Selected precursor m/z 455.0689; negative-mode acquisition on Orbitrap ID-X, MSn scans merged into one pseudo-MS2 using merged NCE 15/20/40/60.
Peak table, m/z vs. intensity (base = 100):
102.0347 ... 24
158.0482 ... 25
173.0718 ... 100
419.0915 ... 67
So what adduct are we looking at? [M+Cl]-
exact_mass_neutral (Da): 420.0989
Provide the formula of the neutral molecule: C22H17ClN4O3
What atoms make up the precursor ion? C22H17Cl2N4O3-
Structural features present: amide, benzene ring, pyridine, aryl chloride
Structure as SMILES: Cn1nc(CC(=O)Nc2ccc(Oc3ccncc3)c(Cl)c2)c2ccccc2c1=O
What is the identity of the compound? N-[3-chloro-4-(pyridin-4-yloxy)phenyl]-2-(3-methyl-4-oxo-3,4-dihydrophthalazin-1-yl)acetamide
